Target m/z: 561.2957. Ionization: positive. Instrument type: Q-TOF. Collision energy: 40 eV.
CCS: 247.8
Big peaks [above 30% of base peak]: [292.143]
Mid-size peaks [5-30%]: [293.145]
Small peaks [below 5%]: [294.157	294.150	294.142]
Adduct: [2M+Na]+
Formula: C16H19N3O
Fragments: 292.143 C16H19N3NaO+
